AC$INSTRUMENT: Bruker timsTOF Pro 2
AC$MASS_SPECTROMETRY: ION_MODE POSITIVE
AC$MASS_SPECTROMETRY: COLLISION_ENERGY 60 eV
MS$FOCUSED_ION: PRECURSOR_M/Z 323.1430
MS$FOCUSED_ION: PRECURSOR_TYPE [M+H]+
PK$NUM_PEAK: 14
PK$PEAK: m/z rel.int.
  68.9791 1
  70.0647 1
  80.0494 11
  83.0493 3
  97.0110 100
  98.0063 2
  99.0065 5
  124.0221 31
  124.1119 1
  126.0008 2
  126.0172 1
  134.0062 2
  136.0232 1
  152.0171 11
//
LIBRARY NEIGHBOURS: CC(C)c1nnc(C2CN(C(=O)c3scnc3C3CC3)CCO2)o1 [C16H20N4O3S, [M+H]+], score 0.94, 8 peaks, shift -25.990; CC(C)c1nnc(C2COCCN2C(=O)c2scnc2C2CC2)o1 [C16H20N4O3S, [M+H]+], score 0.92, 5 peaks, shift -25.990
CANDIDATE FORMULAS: C16H22N2O3S (+1.9 ppm), C11H17F3N6O2 (-2.4 ppm), C13H20F6O2 (-3.2 ppm); 44 CHNOPSFCl formulas within 10 ppm
FORMULA: C16H22N2O3S
SMILES: CCC1CN(C(=O)c2scnc2C2CC2)CC2(CCOC2)O1
